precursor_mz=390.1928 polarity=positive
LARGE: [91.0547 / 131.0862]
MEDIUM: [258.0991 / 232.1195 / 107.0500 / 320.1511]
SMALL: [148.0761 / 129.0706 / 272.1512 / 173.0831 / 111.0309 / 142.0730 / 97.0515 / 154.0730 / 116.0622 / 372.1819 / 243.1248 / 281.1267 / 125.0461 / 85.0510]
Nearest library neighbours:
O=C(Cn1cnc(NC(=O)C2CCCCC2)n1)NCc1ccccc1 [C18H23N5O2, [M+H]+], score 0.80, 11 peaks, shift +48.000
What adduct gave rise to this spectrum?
[M+H]+
Monoisotopic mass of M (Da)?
389.1852
Which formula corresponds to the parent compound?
C22H23N5O2
Note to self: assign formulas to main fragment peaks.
258.0991 C12H12N5O2+; 131.0862 C10H11+; 91.0547 C7H7+
Elucidated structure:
O=C(Cn1cnc(NC(=O)C(c2ccccc2)C2CC2)n1)NCc1ccccc1
MS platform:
Bruker timsTOF Pro 2
Which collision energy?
40 eV
Collision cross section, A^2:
208.3
